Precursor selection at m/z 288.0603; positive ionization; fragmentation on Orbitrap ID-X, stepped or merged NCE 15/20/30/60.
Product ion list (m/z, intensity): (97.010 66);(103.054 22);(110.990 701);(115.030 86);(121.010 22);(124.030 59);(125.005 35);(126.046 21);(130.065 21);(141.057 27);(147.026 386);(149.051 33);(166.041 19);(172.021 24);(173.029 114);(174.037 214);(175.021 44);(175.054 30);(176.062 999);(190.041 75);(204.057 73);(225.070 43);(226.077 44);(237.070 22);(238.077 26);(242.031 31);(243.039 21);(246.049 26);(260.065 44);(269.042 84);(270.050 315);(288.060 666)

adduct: [M+H-H2O]+
neutral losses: H2O (water) to 270.050
formula: C14H12FN3O2S
smiles: c1ccc(-c2ccc(C(O)CNc3ncc(F)cn3)o2)s1
